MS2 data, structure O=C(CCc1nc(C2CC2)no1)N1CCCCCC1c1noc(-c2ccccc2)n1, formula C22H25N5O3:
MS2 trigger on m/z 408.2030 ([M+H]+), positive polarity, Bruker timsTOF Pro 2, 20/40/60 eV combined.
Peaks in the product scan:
408.205/1.00 [C22H26N5O3+]
98.098/0.66 [C6H12N+]
165.067/0.48 [C8H9N2O2+]
244.146/0.27 [C14H18N3O+]
105.034/0.12 [C7H5O+]
137.072/0.12 [C7H9N2O+]
83.062/0.08 [C4H7N2+]
262.156/0.08 [C14H20N3O2+]
84.046/0.05 [C4H6NO+]
390.194/0.05 [C22H24N5O2+]
326.151/0.04
77.040/0.03 [C6H5+]
109.077/0.03 [C6H9N2+]
109.040/0.03 [C5H5N2O+]
120.045/0.02 [C7H6NO+]
286.168/0.02 [C15H20N5O+]
CCS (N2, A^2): 206.1
